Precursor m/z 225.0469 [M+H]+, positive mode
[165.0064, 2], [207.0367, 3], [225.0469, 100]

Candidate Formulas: C10H6F2N2O2 (-0.5 ppm), C5H12N4O2S2 (-2.4 ppm), C11H10FO2P (-2.8 ppm), C5H7ClF2N6 (+3.3 ppm), C13H5FN2O (+4.6 ppm); 8 CHNOPSFCl formulas within 5 ppm
Formula: C10H6F2N2O2
Precursor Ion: C10H7F2N2O2+
Neutral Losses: H2O (water) to 207.0367
Rdbe: 8
Groups: carboxylic acid; benzene ring; pyrazole; aryl fluoride
Smiles: Fc1cccc(F)c1-n1ccc(C(=O)O)n1
Instrument: Orbitrap ID-X
Collision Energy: 20% (normalized)
